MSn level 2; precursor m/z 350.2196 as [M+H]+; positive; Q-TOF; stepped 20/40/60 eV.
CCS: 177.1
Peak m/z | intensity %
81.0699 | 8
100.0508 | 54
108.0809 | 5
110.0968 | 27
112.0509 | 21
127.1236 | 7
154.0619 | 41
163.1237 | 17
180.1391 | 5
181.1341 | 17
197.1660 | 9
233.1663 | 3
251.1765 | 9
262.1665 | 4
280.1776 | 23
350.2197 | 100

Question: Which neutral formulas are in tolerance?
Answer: C17H27N5O3 (+2.7 ppm), C12H27F4N5O2 (+6.4 ppm), C14H29ClFN7 (-9.7 ppm); 19 CHNOPSFCl formulas within 10 ppm
Question: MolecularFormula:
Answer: C17H27N5O3
Question: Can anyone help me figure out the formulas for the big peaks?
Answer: 280.1776 C13H22N5O2+; 154.0619 C6H8N3O2+; 112.0509 C4H6N3O+; 110.0968 C7H12N+; 100.0508 C3H6N3O+
Question: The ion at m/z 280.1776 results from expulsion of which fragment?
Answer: C4H6O
Question: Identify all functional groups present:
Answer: amide; pyrrolidine
Question: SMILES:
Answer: CCCC(=O)N1CC2CCC(NC(=O)CCn3ncn(C)c3=O)C2C1
